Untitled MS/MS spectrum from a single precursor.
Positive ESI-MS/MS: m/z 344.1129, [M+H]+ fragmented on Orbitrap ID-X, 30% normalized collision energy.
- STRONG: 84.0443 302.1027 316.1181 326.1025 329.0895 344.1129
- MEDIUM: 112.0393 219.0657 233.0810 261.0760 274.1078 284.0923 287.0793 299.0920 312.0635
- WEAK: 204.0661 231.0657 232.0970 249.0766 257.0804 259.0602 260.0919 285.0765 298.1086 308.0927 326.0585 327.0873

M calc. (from [M+H]+): 344.1129 - 1.0073 = 343.1056 Da
Formula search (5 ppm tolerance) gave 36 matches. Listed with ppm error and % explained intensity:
C18H17NO6 +0.1 ppm, 99%
C9H19FN5O6P -0.2 ppm, 99%
C16H19F2NO3S +0.7 ppm, 99%
C11H17N7O4S -1.9 ppm, 99%
C10H21N3O8S +2.0 ppm, 99%
Result: C18H17NO6 (+0.1 ppm, RDBE 11). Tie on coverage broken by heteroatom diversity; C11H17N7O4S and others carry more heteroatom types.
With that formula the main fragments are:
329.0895 C17H15NO6+, loss of a methyl radical (CH3)
326.1025 C18H16NO5+, loss of water (H2O)
316.1181 C17H18NO5+, loss of carbon monoxide (CO)
302.1027 C16H16NO5+, loss of C2H2O
287.0793 C15H13NO5+, loss of C3H5O
261.0760 C14H13O5+, loss of C4H5NO
84.0443 C4H6NO+, loss of C14H12O5
Annotation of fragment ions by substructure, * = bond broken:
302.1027 *c1c(O)c(C)c(O)c2c1OC1=CC(=O)C(=C(C)N)C(=O)C12C
Confirmed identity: Usenamine A, C18H17NO6, CC(=O)c1c(O)c(C)c(O)c2c1OC1=CC(=O)C(=C(C)N)C(=O)C12C
Compound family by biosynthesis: Polyketides; Aromatic polyketides
